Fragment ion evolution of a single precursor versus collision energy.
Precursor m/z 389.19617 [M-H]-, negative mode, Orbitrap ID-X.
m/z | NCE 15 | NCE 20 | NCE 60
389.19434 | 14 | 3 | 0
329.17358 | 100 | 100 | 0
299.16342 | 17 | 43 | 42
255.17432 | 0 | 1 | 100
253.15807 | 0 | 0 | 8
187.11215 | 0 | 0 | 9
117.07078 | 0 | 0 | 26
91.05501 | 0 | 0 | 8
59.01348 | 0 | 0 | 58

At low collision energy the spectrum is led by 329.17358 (C20H25O4-); at high energy, 255.17432 (C18H23O-) takes over.
{"fragments": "329.17358 C20H25O4-; 299.16342 C19H23O3-; 255.17432 C18H23O-; 117.07078 C9H9-; 59.01348 C2H3O2-", "formula": "C22H30O6", "class": "Prenol lipids / Diterpenoids", "np_class": "Terpenoids; Diterpenoids; Colensane and Clerodane diterpenoids", "smiles": "o1ccc(CCC2(C)C(C)CCC3(CO)C(C(=O)O)=CC(OC(C)=O)CC32)c1"}
